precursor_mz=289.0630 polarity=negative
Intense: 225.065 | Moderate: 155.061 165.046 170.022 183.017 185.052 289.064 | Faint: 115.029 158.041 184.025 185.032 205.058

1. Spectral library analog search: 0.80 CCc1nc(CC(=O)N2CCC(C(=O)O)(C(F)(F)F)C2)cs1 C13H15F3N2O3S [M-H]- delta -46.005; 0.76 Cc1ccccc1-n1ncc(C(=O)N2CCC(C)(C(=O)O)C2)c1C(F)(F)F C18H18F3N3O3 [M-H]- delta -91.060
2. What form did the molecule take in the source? [M-H]-
3. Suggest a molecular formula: C12H13F3N2OS
4. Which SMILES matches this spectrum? CC(CNc1cc(C#N)ccc1C(F)(F)F)S(C)=O
5. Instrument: Bruker timsTOF Pro 2
6. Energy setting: 20/40/60 eV combined
7. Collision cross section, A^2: 156.7
